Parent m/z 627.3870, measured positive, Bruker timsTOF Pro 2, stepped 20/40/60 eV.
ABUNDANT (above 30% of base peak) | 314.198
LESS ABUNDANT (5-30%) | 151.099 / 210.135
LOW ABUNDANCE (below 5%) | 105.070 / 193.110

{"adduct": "[2M+H]+", "neutral_mass": "313.1903", "formula": "C17H23N5O", "fragments": "314.198 C17H24N5O+; 210.135 C9H16N5O+; 193.110 C9H13N4O+; 151.099 C7H11N4+; 105.070 C8H9+", "rdbe": "9", "smiles": "C(C)(NC(=O)CCN1CCn2c(C)nnc2C1)c1ccccc1"}
